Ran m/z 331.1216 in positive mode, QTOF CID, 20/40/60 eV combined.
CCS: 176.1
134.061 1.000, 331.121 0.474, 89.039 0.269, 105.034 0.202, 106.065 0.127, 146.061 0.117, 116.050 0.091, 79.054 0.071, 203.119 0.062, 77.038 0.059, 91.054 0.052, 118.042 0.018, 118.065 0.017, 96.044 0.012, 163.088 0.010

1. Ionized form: [M+H]+
2. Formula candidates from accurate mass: C18H19ClN2O2 (+2.5 ppm), C14H12F2N8 (-3.0 ppm), C9H23N4O5PS (+5.0 ppm), C15H19FO7 (+8.6 ppm); 69 CHNOPSFCl formulas within 10 ppm
3. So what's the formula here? C18H19ClN2O2
4. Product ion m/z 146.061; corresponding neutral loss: C9H12ClNO
5. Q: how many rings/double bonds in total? 10
6. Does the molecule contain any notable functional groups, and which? amide, primary amine, benzene ring, pyrrolidine, aryl chloride
7. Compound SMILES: O=C(c1ccc(CN)cc1)N1CCC(Oc2ccccc2Cl)C1
